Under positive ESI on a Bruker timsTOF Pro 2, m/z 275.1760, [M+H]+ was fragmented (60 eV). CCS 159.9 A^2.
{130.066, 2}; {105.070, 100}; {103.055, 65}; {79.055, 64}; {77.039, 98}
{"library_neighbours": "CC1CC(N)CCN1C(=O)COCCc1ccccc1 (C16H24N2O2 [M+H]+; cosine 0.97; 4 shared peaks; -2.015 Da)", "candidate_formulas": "C13H23FN2O3 (-2.0 ppm), C16H22N2O2 (+2.2 ppm), C11H23ClN6 (+5.3 ppm); 8 CHNOPSFCl formulas within 10 ppm", "formula": "C16H22N2O2", "fragments": "105.070 C8H9+, 103.055 C8H7+, 79.055 C6H7+, 77.039 C6H5+", "groups": "urea; benzene ring", "name": "3-cyclopropyl-1-(oxolan-3-yl)-1-(2-phenylethyl)urea", "smiles": "O=C(NC1CC1)N(CCc1ccccc1)C1CCOC1"}
